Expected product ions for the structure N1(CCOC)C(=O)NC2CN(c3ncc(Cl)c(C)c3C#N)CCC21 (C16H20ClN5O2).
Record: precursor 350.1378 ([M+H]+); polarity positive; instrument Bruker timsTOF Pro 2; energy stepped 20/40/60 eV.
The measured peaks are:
318.112; 100
350.138; 65
232.064; 47
151.006; 14
206.049; 13
180.033; 10
178.017; 8
197.095; 8
216.043; 5
217.041; 5
139.087; 5
151.087; 4
219.047; 4
